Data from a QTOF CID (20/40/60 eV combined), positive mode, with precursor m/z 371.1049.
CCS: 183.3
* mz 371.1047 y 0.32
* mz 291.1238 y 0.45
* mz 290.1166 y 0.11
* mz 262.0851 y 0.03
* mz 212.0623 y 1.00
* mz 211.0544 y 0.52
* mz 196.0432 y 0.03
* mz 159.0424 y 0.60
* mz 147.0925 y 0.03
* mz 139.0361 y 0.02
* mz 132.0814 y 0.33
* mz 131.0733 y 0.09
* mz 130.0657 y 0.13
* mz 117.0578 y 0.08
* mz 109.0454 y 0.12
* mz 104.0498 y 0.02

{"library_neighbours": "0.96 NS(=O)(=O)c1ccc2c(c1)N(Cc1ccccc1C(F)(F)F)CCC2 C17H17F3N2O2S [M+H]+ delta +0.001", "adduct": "[M+H]+", "neutral_mass": "370.0963", "candidate_formulas": "C11H22N4O6S2 (-1.2 ppm), C17H17F3N2O2S (+3.6 ppm), C14H21ClF6S (+5.3 ppm), C12H12F2N8O4 (+7.2 ppm), C23H15FN2S (+9.8 ppm); 143 CHNOPSFCl formulas within 10 ppm", "formula": "C17H17F3N2O2S", "smiles": "NS(=O)(=O)c1ccc2c(c1)N(Cc1ccc(C(F)(F)F)cc1)CCC2"}
